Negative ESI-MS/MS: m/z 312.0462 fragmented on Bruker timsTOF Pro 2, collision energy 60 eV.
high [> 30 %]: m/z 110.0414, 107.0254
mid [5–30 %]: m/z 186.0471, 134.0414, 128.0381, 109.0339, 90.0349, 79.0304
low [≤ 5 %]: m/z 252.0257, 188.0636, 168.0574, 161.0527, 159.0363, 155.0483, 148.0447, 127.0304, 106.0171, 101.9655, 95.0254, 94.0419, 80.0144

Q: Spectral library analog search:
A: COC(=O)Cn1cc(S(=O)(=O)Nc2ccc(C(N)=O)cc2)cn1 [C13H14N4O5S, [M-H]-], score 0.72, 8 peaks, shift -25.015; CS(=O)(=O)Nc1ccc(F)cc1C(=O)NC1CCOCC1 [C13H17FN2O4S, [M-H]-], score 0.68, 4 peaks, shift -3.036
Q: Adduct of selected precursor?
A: [M-H]-
Q: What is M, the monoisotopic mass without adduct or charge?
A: 313.0533
Q: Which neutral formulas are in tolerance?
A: C12H12FN3O4S (+0.7 ppm), C8H15ClF3NO6 (-1.7 ppm), C9H10F3N3O6 (+4.2 ppm), C12H7N7O4 (-7.9 ppm); 69 CHNOPSFCl formulas within 10 ppm
Q: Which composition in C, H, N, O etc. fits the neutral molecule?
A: C12H12FN3O4S
Q: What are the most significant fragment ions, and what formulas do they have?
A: 110.0414 C6H5FN-, 107.0254 C5H3N2O-, 106.0171 C5H2N2O-, 90.0349 C6H4N-, 79.0304 C4H3N2-
Q: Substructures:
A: ester, methoxy, aniline nitrogen, sulfonamide, benzene ring, pyrazole, aryl fluoride
Q: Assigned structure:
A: C(=O)(Cn1cc(S(=O)(=O)Nc2ccc(F)cc2)cn1)OC
Q: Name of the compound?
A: methyl 2-{4-[(4-fluorophenyl)sulfamoyl]-1H-pyrazol-1-yl}acetate
